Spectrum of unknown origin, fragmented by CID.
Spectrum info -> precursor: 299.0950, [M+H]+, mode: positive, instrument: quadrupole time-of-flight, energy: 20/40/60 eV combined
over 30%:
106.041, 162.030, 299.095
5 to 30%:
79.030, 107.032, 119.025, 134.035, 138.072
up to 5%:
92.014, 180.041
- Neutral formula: C15H11FN4O2
- Please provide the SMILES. O=C(c1ccnc2[nH]c(O)nc12)N1CCc2cccc(F)c21
